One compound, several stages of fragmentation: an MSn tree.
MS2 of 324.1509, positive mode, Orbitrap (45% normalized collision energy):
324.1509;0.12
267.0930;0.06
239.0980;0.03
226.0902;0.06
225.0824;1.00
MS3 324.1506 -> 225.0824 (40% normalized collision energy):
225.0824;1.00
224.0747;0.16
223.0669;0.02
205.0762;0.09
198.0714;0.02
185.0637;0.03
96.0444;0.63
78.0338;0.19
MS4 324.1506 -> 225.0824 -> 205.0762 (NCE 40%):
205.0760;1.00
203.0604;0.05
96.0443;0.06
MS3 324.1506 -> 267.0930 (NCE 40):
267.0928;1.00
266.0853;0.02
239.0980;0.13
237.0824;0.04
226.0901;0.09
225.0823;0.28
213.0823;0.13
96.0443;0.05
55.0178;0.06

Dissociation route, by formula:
C19H19FN3O+ -(C5H9NO)-> C14H10FN2+ -(FH)-> C14H9N2+
C19H19FN3O+ -(C3H7N)-> C16H12FN2O+
Q: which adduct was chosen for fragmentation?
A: [M+H]+
Q: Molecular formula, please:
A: C19H18FN3O
Q: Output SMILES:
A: O=C(CCc1c(-c2ccc(F)cc2)nc2ccccn12)NC1CC1
